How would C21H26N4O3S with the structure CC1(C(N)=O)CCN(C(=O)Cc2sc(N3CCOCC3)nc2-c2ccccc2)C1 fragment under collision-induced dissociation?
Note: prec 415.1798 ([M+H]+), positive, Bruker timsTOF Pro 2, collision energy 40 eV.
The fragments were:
(129.1025,3%)[C6H13N2O+] (147.0267,6%) (259.0907,100%)[C14H15N2OS+] (261.0891,6%) (287.0846,5%)[C15H15N2O2S+] (415.1806,16%)[C21H27N4O3S+]
Ion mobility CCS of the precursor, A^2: 205.9
